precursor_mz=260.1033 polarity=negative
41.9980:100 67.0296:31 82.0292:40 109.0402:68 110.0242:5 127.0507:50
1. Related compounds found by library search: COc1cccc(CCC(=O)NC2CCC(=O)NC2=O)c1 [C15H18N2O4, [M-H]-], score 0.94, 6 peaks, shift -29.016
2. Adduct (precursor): [M-H]-
3. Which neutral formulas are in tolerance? C9H19F3NO2P (+0.1 ppm), C10H19ClF3NO (-0.6 ppm), C13H15N3O3 (-2.9 ppm); 8 CHNOPSFCl formulas within 5 ppm
4. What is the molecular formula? C13H15N3O3
5. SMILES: N1C(=O)CCC(NC(=O)CCc2cccnc2)C1=O
6. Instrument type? Orbitrap ID-X
7. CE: NCE 60
